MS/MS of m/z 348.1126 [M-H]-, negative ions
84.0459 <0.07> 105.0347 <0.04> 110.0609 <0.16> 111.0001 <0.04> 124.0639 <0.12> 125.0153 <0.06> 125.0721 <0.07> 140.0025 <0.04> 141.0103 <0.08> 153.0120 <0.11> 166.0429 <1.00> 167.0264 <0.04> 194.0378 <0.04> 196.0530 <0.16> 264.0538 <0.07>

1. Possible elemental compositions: C17H20ClN3O3 (+1.6 ppm), C13H21F2N5S2 (-2.2 ppm), C12H21Cl2N7O (+4.0 ppm), C11H18F2N7O2P (-8.3 ppm), C14H21ClF5NO (-9.5 ppm); 83 CHNOPSFCl formulas within 10 ppm
2. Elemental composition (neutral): C17H20ClN3O3
3. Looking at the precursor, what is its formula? C17H19ClN3O3-
4. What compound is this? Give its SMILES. CC(C)c1cc(NC(=O)N2CCOC(c3cccc(Cl)c3)C2)no1
5. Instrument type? Bruker timsTOF Pro 2
6. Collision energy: 40 eV
7. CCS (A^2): 193.2
